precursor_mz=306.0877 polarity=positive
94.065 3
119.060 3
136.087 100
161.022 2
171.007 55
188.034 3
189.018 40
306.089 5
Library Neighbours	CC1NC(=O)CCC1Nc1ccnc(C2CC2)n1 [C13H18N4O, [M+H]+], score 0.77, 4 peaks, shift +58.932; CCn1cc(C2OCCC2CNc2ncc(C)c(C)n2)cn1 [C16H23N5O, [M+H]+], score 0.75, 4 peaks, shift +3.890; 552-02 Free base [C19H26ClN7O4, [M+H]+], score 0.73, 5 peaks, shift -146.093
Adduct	[M+H]+
Formula	C12H12ClN7O
Fragments	171.007 C5H4ClN4O+
Smiles	NC(=NC(=O)c1nc(Cl)c(N)nc1N)Nc1ccccc1
Instrument	Orbitrap ID-X
Collision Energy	NCE 30%
